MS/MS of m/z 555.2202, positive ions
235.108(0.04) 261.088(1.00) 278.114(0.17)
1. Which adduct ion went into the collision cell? [2M+H]+
2. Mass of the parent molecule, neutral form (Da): 277.1063
3. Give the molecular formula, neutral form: C13H15N3O4
4. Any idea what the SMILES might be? NC(=O)N1CCC(NC(=O)c2cccc(C(=O)O)c2)C1
5. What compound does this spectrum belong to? 3-[(1-carbamoylpyrrolidin-3-yl)carbamoyl]benzoic acid
6. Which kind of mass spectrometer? Bruker timsTOF Pro 2
7. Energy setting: 40 eV
8. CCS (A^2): 212.2
